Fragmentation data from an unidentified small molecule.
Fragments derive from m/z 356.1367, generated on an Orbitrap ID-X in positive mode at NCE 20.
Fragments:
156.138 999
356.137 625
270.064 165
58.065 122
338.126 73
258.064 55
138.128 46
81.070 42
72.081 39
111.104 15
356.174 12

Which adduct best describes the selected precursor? [M+H]+
Write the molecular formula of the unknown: C16H22ClN3O4
Can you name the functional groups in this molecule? amide; alcohol; tertiary amine; nitro; benzene ring; aryl chloride
Which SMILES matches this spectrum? CC(C(=O)Nc1cc([N+](=O)[O-])ccc1Cl)N(C)CC1CCCC1O
